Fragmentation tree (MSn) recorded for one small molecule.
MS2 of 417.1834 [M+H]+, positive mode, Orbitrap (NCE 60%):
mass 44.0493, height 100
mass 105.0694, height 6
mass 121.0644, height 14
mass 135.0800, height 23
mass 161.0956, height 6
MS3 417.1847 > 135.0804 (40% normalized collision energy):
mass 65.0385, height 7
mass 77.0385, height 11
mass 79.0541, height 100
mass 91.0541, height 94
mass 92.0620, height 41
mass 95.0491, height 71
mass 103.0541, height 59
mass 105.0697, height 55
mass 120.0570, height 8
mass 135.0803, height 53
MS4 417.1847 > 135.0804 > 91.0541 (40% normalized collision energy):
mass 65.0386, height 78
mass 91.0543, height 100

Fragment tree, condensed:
C22H29N2O4S+ -(C13H18N2O3S)-> C9H11O+ -(C2H4O)-> C7H7+
Formula	C22H28N2O4S
Smiles	CCS(=O)(=O)c1ccc(C(C)NC(=O)N2CCCc3cc(OC)ccc3C2)cc1
